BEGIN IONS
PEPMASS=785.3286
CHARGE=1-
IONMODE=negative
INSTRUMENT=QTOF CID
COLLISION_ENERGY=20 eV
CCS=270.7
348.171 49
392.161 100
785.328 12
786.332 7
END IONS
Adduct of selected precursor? [2M-H]-
Formula: C22H23N3O4
Translate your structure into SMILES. CC(C)Cn1nc(C(=O)Nc2cccc(C(C)C(=O)O)c2)c2ccccc2c1=O
